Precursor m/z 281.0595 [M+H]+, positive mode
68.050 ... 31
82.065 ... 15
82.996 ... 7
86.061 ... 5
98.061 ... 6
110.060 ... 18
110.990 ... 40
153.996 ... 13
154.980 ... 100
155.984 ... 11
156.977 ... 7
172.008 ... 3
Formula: C12H12N2O4S
Smiles: Cc1noc(C)c1CNC(=O)c1ccc(C(=O)O)s1
Name: 5-{[(3,5-dimethyl-1,2-oxazol-4-yl)methyl]carbamoyl}thiophene-2-carboxylic acid
Instrument: Bruker timsTOF Pro 2
Collision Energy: 40 eV
Ccs: 166.3
